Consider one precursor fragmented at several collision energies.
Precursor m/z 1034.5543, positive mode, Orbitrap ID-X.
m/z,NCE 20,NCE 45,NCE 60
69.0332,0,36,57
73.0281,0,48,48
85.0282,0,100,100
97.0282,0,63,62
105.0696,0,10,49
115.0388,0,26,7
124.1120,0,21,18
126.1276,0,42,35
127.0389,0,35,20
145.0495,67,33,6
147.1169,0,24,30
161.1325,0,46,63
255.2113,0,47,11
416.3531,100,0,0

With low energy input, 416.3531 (C27H46NO2+) is the prominent product ion; with high energy input, 85.0282 (C4H5O2+) is.
Adduct: [M+H]+
Fragments: 416.3531 C27H46NO2+; 145.0495 C6H9O4+; 127.0389 C6H7O3+; 126.1276 C8H16N+; 124.1120 C8H14N+; 115.0388 C5H7O3+; 105.0696 C8H9+; 97.0282 C5H5O2+
Formula: C50H83NO21
Smiles: CC1CCC2(NC1)OC1CC3C4CCC5CC(OC6OC(CO)C(OC7OC(CO)C(O)C(OC8OCC(O)C(O)C8O)C7OC7OC(CO)C(O)C(O)C7O)C(O)C6O)CCC5(C)C4CCC3(C)C1C2C
Name: Tomatine
